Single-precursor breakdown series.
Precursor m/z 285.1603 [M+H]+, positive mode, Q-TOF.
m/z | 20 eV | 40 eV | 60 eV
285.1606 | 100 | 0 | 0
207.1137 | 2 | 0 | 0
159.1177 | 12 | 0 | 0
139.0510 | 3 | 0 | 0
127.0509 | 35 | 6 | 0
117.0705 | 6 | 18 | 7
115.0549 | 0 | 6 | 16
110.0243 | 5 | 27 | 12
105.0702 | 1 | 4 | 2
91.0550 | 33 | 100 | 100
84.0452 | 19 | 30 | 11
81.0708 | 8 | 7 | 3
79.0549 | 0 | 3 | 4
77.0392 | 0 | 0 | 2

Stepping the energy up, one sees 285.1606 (C17H21N2O2+) lose its lead to 91.0550 (C7H7+).
FRAGMENTS	159.1177 C12H15+; 127.0509 C5H7N2O2+; 117.0705 C9H9+; 115.0549 C9H7+; 110.0243 C5H4NO2+; 91.0550 C7H7+; 84.0452 C4H6NO+
FORMULA	C17H20N2O2
SMILES	Cc1cnc(C(=O)NCC2CCCC2c2ccccc2)o1
